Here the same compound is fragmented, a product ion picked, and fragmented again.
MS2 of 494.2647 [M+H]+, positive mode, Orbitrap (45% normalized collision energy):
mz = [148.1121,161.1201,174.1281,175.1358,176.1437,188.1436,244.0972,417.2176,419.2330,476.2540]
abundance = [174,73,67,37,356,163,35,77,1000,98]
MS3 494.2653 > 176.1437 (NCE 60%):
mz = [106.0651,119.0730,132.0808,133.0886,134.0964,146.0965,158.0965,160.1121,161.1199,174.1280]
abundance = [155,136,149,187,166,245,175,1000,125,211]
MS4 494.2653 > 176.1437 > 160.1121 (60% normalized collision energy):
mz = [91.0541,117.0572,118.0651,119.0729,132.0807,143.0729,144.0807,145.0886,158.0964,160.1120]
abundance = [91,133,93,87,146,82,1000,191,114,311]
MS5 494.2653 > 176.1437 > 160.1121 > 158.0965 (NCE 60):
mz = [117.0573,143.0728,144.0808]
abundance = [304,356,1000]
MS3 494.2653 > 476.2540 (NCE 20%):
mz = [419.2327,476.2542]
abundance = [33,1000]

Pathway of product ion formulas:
C28H36N3O5+ -(C16H18N2O5)-> C12H18N+ -(CH4)-> C11H14N+ -(H2)-> C11H12N+
C28H36N3O5+ -(H2O)-> C28H34N3O4+
Which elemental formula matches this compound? C28H35N3O5. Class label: Organoheterocyclic compounds / Azaspirodecane derivatives. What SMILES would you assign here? CN1C(=O)C23CC4C1(CN2CCC3(C)O)CC1(C(=O)Nc2c1ccc1c2OC=CC(C)(C)O1)C4(C)C. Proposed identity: Paraherquamide.
